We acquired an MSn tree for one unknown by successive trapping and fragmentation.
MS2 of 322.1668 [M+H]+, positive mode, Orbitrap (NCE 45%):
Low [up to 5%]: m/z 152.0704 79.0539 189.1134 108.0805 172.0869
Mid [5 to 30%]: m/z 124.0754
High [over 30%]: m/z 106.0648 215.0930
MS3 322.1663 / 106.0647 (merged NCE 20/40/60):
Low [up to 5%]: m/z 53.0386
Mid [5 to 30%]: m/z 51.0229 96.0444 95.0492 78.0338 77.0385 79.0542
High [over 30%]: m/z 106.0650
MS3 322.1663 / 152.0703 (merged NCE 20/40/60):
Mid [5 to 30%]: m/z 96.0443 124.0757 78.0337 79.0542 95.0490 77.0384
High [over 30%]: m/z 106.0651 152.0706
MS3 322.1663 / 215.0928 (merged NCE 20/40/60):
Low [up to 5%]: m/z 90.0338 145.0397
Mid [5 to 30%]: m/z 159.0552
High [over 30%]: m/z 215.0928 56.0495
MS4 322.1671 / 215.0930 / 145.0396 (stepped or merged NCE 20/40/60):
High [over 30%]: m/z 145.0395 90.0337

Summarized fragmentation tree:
C18H20N5O+, minus C11H12N4O gives C7H8N+
C18H20N5O+, minus C7H9N gives C11H11N4O+
1. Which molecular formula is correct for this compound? C18H19N5O
2. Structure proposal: CCc1cccnc1C(=O)Nc1cccc(-c2nnc(C)n2C)c1
